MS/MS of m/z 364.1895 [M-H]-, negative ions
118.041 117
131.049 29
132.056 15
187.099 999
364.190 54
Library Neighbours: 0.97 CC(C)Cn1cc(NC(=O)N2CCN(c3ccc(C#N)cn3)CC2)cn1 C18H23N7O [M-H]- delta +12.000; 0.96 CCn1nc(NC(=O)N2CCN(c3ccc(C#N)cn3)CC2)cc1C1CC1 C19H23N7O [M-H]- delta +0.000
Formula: C19H23N7O
Fragments: 187.099 C10H11N4-, 118.041 C6H4N3-
Rdbe: 12
Smiles: CC(C1CC1)n1cc(NC(=O)N2CCN(c3ccc(C#N)cn3)CC2)cn1
Instrument: Bruker timsTOF Pro 2
Collision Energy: 20/40/60 eV combined
Ccs: 203.2
